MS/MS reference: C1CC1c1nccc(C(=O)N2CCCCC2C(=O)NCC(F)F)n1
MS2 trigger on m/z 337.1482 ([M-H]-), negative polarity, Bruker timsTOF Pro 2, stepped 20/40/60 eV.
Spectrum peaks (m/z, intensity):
91.0299|4.7 "C5H3N2-",
119.0616|10.6 "C7H7N2-",
177.0667|5.7 "C9H9N2O2-",
197.0736|34.6 "C9H10FN2O2-",
211.0994|3.0 "C12H11N4-",
217.0794|100.0 "C9H11F2N2O2-",
226.0806|3.1,
230.1300|15.2 "C13H16N3O-",
239.1300|7.8 "C14H15N4-",
269.1407|10.4 "C15H17N4O-",
297.1377|2.4 "C16H17N4O2-",
309.1537|3.2 "C15H19F2N4O-",
337.1480|48.7 "C16H19F2N4O2-"
